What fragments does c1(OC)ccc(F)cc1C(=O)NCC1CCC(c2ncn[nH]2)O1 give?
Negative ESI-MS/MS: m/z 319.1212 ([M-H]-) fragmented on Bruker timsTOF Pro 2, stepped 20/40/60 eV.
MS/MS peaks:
mz = np.array([108.056,111.025,136.020,154.031,180.047,236.073,319.121])
intensity = np.array([11,19,4,14,24,30,100])
label = ["C5H6N3-","C6H4FO-","C7H3FNO-","C7H5FNO2-","C9H7FNO2-","C12H11FNO3-","C15H16FN4O3-"]
